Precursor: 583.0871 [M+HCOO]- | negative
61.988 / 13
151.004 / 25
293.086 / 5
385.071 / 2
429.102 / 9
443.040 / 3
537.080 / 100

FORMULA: C30H18O10
CLASS: Phenylpropanoids and polyketides > Flavonoids > Biflavonoids and polyflavonoids
NP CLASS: Shikimates and Phenylpropanoids; Flavonoids
NAME: 3,8'-Biapigenin
SMILES: O=c1c(-c2c(O)cc(O)c3c(=O)cc(-c4ccc(O)cc4)oc23)c(-c2ccc(O)cc2)oc2cc(O)cc(O)c12
MAIN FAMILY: Hypericaceae
INSTRUMENT: Orbitrap ID-X
COLLISION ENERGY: 20% (normalized)
